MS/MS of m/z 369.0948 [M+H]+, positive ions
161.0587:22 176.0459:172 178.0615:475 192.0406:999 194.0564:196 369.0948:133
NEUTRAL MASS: 368.0869
FORMULA: C16H12N6O5
PRECURSOR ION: C16H13N6O5+
RDBE: 14
CLASS: Benzimidazoles
GROUPS: nitro; benzene ring; imidazole
SMILES: O=[N+]([O-])c1ccc2nc(COCc3nc4ccc([N+](=O)[O-])cc4[nH]3)[nH]c2c1
INSTRUMENT: Orbitrap ID-X
COLLISION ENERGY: 20% (normalized)
